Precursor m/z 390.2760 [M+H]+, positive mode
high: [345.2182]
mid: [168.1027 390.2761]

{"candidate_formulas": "C22H35N3O3 (+2.3 ppm), C21H40ClNO3 (-2.4 ppm), C20H37F2N3S (+2.8 ppm), C15H32FN9O2 (+6.2 ppm), C19H37ClFN5 (-8.8 ppm); 22 CHNOPSFCl formulas within 10 ppm", "formula": "C22H35N3O3", "fragments": "345.2182 C20H29N2O3+; 168.1027 C9H14NO2+", "neutral_losses": "C2H7N (dimethylamine or ethylamine) to 345.2182", "groups": "tertiary amine; urea; benzene ring; pyrrolidine", "smiles": "CC(C)Oc1ccc(C(CNC(=O)N2CCC3(CCCOC3)C2)N(C)C)cc1", "instrument": "Bruker timsTOF Pro 2", "collision_energy": "20 eV", "ccs": "209.8"}
